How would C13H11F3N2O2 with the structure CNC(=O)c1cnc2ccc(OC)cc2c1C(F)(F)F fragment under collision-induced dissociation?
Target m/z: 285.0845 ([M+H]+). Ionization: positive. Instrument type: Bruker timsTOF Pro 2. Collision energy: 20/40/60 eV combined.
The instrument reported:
```
{185.045, 100}
{285.085, 94}
{228.064, 22}
{206.059, 17}
{256.059, 9}
{213.040, 7}
{135.048, 6}
{166.046, 5}
{116.050, 5}
{158.057, 4}
```
